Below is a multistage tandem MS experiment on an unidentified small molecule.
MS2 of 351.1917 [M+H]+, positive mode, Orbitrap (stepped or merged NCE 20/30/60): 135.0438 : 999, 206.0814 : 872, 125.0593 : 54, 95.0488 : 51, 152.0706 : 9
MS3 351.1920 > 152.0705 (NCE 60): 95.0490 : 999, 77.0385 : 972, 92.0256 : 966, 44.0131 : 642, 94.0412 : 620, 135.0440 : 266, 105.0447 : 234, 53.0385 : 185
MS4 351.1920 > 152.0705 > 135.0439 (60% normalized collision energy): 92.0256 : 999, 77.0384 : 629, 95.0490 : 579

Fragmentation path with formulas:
C18H27N2O5+ -(C10H17NO3)-> C8H10NO2+ -(H3N)-> C8H7O2+
Formula:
C18H26N2O5
Structure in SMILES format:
COC(=O)C(CC(C)C)NC(=O)CCNC(=O)c1ccc(OC)cc1
